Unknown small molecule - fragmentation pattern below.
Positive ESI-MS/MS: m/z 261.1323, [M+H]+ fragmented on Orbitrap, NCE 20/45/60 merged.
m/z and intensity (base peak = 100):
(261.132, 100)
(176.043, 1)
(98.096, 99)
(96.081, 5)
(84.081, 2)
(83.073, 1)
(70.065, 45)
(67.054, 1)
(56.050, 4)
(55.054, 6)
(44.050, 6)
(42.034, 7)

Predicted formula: C11H15F3N4. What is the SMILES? CN1CCCC1CNc1nccc(C(F)(F)F)n1.
